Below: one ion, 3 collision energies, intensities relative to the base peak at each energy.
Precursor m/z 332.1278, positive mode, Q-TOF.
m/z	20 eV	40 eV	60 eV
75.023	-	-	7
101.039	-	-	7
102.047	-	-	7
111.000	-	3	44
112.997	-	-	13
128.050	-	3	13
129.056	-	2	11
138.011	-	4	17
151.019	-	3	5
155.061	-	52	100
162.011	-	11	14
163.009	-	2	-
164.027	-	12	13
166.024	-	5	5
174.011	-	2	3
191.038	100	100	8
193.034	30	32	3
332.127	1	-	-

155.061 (C10H7N2+) becomes the base peak at high energy, while 191.038 (C10H8ClN2+) holds that role at low energy.
Adduct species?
[M+H]+
Annotate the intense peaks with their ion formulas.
191.038 C10H8ClN2+; 162.011 C9H5ClN+; 155.061 C10H7N2+; 128.050 C9H6N+; 111.000 C6H4Cl+
What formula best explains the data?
C16H18ClN5O
Molecular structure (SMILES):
CCCCc1nnc(NCc2cnn(-c3ccc(Cl)cc3)c2)o1
